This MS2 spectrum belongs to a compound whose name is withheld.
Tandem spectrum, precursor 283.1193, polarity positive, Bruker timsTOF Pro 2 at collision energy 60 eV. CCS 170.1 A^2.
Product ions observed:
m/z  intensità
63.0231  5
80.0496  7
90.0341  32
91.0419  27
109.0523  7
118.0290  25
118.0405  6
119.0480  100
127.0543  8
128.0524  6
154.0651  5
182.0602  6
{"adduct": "[M+H]+", "fragments": "118.0405 C6H4N3+, 118.0290 C7H4NO+, 91.0419 C6H5N+, 90.0341 C6H4N+, 80.0496 C5H6N+", "formula": "C15H14N4O2", "groups": "amide, phenol, benzene ring", "smiles": "CCn1nnc2cc(C(=O)Nc3ccccc3O)ccc21"}
